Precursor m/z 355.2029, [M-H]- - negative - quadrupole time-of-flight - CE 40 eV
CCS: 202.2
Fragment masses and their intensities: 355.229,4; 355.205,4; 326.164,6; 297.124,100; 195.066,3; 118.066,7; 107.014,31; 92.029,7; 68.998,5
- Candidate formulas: C21H28N2O3 (+0.5 ppm), C13H33ClN6OS (-6.5 ppm), C15H33ClN2O5 (+6.7 ppm), C21H28F4 (-7.1 ppm), C14H33N2O6P (+7.2 ppm); 40 CHNOPSFCl formulas within 10 ppm
- From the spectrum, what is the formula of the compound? C21H28N2O3
- Annotated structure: CCOc1ccc(C(=O)Nc2cc(CN(C)C)ccc2C)cc1OCC
